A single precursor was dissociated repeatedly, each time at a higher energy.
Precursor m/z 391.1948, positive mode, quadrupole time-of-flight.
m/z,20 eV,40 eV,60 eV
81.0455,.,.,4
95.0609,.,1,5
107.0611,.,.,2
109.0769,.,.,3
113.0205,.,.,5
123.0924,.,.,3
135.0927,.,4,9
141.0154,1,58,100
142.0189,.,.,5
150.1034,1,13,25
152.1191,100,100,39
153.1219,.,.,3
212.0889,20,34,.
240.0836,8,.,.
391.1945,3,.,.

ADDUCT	[M+H]+
FRAGMENTS	212.0889 C11H12F2NO+, 141.0154 C7H3F2O+
FORMULA	C20H24F2N4O2
SMILES	CC(C)C(NC(=O)c1c(F)cccc1F)C(=O)N1CCC(c2ccn[nH]2)CC1
